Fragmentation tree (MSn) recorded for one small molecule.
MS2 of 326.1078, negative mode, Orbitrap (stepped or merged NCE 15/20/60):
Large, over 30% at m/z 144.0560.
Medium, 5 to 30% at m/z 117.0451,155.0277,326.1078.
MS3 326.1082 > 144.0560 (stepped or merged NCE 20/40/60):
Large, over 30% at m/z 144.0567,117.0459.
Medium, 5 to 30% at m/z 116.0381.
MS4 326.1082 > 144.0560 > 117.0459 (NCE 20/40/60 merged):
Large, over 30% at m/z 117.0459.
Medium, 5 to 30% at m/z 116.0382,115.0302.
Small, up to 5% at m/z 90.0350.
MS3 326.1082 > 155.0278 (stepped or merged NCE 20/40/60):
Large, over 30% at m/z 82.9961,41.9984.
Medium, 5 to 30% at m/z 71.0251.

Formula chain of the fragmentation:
C16H16N5OS- -(C8H10N2OS)-> C8H6N3- -(CHN)-> C7H5N2-
C16H16N5OS- -(C10H9N3)-> C6H7N2OS-
1. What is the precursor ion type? [M-H]-
2. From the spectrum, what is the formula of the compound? C16H17N5OS
3. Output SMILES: O=C(NCCn1cc(-c2ccncc2)cn1)NCc1cccs1
